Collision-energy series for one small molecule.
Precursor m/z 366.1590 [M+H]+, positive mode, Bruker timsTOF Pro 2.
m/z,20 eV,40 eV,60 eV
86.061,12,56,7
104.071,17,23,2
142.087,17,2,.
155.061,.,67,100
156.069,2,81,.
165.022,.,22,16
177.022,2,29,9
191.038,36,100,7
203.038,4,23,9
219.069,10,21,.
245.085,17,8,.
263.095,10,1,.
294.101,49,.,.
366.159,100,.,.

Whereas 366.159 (C18H25ClN3O3+) is the most intense fragment under gentle conditions, 155.061 (C10H7N2+) prevails under harsh ones.
Key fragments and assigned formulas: 294.101 C14H17ClN3O2+, 245.085 C14H14ClN2+, 219.069 C12H12ClN2+, 203.038 C11H8ClN2+, 191.038 C10H8ClN2+, 177.022 C9H6ClN2+, 165.022 C8H6ClN2+, 156.069 C10H8N2+
What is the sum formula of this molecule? C18H24ClN3O3
Suggested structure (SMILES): CN(C)C(=O)COCC1CN(c2ccc(C#N)c(Cl)c2)CC(C)(C)O1
